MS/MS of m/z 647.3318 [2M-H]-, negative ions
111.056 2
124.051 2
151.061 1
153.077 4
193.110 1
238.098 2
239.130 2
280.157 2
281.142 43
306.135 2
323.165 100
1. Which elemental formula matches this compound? C17H20N6O
2. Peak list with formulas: 323.165 C17H19N6O-, 281.142 C16H17N4O-, 153.077 C6H9N4O-
3. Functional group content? tertiary amine, aniline nitrogen, nitrile, benzene ring, pyrrolidine, pyrimidine
4. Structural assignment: CN(Cc1cc(=O)[nH]c(N)n1)C1CCN(c2ccc(C#N)cc2)C1
5. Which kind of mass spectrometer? Bruker timsTOF Pro 2
6. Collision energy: 60 eV
7. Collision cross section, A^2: 245.7
